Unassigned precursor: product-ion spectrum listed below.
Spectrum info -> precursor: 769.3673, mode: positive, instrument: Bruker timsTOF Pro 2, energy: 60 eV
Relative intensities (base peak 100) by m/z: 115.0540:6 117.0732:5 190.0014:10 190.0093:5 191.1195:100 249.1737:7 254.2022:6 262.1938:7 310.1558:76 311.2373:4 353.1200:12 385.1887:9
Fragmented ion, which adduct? [2M+H]+. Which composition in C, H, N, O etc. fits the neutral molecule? C20H24N4O4. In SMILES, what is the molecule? Cn1cc(C(=O)Nc2ccc(C(=O)NCC(=O)O)cc2)c(C2CCCCC2)n1.
